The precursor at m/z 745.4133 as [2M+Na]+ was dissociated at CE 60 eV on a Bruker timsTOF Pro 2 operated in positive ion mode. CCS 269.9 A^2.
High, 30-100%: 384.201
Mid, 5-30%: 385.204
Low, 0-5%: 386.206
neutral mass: 361.2114
formula: C18H27N5O3
